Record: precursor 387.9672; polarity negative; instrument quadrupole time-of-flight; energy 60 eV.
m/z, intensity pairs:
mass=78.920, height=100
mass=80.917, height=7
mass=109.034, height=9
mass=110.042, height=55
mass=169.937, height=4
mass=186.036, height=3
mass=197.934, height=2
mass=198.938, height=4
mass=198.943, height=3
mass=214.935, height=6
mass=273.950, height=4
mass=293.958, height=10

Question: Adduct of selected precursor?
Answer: [M-H]-
Question: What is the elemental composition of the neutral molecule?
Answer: C14H13BrFNO4S
Question: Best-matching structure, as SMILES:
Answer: c1cc(NS(=O)(=O)c2cc(OC)c(Br)cc2OC)ccc1F
